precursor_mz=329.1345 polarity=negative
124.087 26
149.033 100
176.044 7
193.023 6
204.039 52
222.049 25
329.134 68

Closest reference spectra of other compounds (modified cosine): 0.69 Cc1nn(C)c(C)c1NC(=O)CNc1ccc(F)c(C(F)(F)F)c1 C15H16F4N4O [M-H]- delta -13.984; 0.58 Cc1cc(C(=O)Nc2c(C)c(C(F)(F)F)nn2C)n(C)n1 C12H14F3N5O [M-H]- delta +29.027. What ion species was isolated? [M-H]-. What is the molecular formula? C13H17F3N6O. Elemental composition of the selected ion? C13H16F3N6O-. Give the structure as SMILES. FC(F)(F)c1cc(CNC(=O)Nc2cn(C)nc2CC)n(C)n1. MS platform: Orbitrap ID-X. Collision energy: NCE 20.
